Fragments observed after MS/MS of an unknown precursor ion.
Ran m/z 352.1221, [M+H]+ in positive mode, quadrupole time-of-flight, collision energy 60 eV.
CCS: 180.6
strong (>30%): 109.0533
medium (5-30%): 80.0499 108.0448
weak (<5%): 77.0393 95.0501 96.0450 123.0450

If [M+H]+ is correct, the neutral compound is 352.1221 - 1.0073 = 351.1148 Da.
Against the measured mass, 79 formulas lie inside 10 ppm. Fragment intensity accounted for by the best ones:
C10H21N7O3S2 +0.3 ppm, 100%
C15H15F2N5O3 +1.5 ppm, 100%
C17H21NO5S +2.2 ppm, 100%
C13H21NO10 -4.9 ppm, 100%
Coverage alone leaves C17H21NO5S and C13H21NO10 tied. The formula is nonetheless C17H21NO5S (+2.2 ppm, RDBE 8).
Product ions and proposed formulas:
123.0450 C7H7O2+, loss of C10H15NO3S
109.0533 C6H7NO+, loss of C11H15O4S
108.0448 C6H6NO+, loss of C11H16O4S
95.0501 C6H7O+, loss of C11H15NO4S
80.0499 C5H6N+, loss of C12H16O5S
Identification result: 2,5-dimethoxy-N-(2-propoxyphenyl)benzene-1-sulfonamide (C17H21NO5S) with SMILES S(=O)(=O)(Nc1ccccc1OCCC)c1cc(OC)ccc1OC.
